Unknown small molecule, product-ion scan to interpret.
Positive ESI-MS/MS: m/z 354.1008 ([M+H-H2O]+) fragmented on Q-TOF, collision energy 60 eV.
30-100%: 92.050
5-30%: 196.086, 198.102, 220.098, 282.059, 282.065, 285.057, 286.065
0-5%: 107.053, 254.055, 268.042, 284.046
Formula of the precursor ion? C19H17ClN3O2+
For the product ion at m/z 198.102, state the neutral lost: C7H5ClO2
What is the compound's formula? C19H18ClN3O3
Rings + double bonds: 12
Resolved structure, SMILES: Cc1ccnc(NC(=O)CN(C)C(=O)C2=Cc3cc(Cl)ccc3OC2)c1
